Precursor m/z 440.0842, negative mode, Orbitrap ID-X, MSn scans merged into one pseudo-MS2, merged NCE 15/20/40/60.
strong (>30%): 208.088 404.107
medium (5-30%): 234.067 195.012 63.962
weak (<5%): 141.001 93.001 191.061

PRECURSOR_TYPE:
[M+Cl]-
What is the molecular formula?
C22H19N3O3S
NEUTRAL_LOSSES:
ClH (hydrogen chloride) to 404.107
RDB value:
15
Please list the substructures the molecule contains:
amide; sulfone; benzene ring; imidazole
Structural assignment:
N(C(=O)c1ccccc1S(=O)(=O)CC)c1ccccc1-c1nc2ccccc2[nH]1
